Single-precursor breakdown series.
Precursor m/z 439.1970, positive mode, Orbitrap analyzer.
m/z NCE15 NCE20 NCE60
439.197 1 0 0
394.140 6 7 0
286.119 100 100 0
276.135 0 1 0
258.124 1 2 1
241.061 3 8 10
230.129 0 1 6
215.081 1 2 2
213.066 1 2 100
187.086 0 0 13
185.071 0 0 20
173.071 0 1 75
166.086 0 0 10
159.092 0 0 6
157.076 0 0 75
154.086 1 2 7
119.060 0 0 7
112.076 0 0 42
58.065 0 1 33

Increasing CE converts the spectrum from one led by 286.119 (C15H16N3O3+) to one led by 213.066 (C12H9N2O2+).
{"adduct": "[M+H]+", "fragments": "286.119 C15H16N3O3+; 213.066 C12H9N2O2+; 187.086 C11H11N2O+; 185.071 C11H9N2O+; 173.071 C10H9N2O+; 166.086 C9H12NO2+; 157.076 C10H9N2+; 112.076 C6H10NO+", "formula": "C23H26N4O5", "name": "3-(4-{[(3,5-DIMETHOXYPHENYL)CARBAMOYL]METHYL}-3-OXO-3,4-DIHYDROQUINOXALIN-2-YL)-N-ETHYLPROPANAMIDE", "smiles": "c1c(NC(=O)Cn2c(=O)c(CCC(=O)NCC)nc3ccccc32)cc(OC)cc1OC"}
